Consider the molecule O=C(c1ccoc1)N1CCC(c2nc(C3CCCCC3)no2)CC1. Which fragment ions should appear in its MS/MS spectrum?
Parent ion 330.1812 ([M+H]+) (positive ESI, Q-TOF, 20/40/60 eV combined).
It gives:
strong (>30%): 95.0132 330.1820
medium (5-30%): 125.1078 178.0867
weak (<5%): 206.0815
Collision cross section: 183.0
